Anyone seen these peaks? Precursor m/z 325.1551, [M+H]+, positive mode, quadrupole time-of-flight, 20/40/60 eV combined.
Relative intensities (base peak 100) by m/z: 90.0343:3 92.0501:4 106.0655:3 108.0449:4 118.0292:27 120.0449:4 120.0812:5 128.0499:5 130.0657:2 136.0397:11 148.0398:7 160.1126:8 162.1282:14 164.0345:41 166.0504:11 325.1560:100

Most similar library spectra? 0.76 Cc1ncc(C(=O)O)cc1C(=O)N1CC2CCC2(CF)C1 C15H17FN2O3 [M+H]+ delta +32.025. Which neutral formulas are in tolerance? C19H20N2O3 (+1.3 ppm), C12H17FN8O2 (+6.1 ppm), C9H21ClF4N6 (+8.0 ppm), C15H16N8O (+9.6 ppm); 42 CHNOPSFCl formulas within 10 ppm. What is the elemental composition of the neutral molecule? C19H20N2O3. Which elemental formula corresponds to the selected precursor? C19H21N2O3+. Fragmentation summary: 166.0504 C8H8NO3+; 164.0345 C8H6NO3+; 162.1282 C11H16N+; 160.1126 C11H14N+; 148.0398 C8H6NO2+; 136.0397 C7H6NO2+; 120.0812 C8H10N+; 118.0292 C7H4NO+. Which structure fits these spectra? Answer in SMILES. c1(C(=O)N2CCCC(C)c3ccccc32)cncc(C(=O)O)c1C. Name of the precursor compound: 4-methyl-5-(5-methyl-2,3,4,5-tetrahydro-1H-1-benzazepine-1-carbonyl)pyridine-3-carboxylic acid.
